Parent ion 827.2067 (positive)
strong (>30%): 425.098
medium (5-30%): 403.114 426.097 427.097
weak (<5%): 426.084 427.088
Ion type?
[2M+Na]+
What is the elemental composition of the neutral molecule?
C20H22N2O3S2
Rings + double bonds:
11
Which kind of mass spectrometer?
Bruker timsTOF Pro 2
Collision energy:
40 eV
Collision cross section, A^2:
267.6
